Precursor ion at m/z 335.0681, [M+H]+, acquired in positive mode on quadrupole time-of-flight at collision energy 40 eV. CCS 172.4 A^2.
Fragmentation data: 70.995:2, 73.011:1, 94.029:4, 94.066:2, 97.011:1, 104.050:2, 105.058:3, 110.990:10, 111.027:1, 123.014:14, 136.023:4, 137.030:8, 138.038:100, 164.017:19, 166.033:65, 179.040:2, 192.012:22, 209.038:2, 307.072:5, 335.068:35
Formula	C13H13F3N2O3S
Smiles	Cc1sc(-c2ccco2)nc1C(=O)NCCC(O)C(F)(F)F
